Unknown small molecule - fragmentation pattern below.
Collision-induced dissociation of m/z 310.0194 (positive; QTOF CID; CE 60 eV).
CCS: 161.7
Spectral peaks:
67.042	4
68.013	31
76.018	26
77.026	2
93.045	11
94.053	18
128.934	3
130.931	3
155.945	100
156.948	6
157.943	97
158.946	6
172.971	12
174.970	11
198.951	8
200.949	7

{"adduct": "[M+H]+", "formula": "C12H12BrN3O2", "smiles": "CC(C)c1cc(C(=O)Nc2ncccc2Br)on1"}
